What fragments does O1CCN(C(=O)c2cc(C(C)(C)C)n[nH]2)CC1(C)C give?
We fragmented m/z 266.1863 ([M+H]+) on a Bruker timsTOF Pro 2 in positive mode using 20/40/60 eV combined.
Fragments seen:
# big peaks, over 30%
151.0874 [C8H11N2O+] 266.1867 [C14H24N3O2+]
# mid-size peaks, 5 to 30%
98.0972 [C6H12N+] 108.0690 [C6H8N2+] 136.0638 [C7H8N2O+] 194.1298 [C10H16N3O+] 195.1133 [C10H15N2O2+]
# small peaks, up to 5%
95.0246 [C4H3N2O+] 116.1076 [C6H14NO+] 195.1499 205.1346 [C12H17N2O+]
CCS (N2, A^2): 165.8
